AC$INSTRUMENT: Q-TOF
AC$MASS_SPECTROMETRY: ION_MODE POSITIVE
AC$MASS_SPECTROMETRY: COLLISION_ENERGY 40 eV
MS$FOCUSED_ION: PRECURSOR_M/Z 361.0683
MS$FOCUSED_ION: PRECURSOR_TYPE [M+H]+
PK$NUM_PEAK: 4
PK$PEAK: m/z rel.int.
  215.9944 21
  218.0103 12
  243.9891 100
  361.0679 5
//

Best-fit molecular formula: C17H16N2O3S2
Which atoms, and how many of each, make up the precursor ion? C17H17N2O3S2+
Interpreted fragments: 243.9891 C12H6NOS2+; 218.0103 C11H8NS2+; 215.9944 C11H6NS2+
Groups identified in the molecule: amide, benzene ring, thiophene, thiazole
Elucidated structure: O=C(NCC1COCCO1)c1ccc(-c2nc3ccccc3s2)s1
